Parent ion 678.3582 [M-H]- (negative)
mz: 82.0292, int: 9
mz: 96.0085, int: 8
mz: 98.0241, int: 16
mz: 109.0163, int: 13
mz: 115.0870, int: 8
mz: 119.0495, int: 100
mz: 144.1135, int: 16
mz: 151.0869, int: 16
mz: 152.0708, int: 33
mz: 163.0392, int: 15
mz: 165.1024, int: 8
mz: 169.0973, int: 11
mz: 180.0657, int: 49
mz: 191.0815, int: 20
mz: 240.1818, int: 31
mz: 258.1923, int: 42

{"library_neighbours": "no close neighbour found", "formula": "C30H49N9O9", "precursor_ion": "C30H48N9O9-", "rdbe": "11", "smiles": "CC(C)C(NC(=O)C(CC(=O)O)NC(=O)C(CCCCN)NC(=O)C(N)CCCN=C(N)N)C(=O)NC(Cc1ccc(O)cc1)C(=O)O", "name": "Thymopentin", "instrument": "Orbitrap ID-X", "collision_energy": "60% (normalized)"}
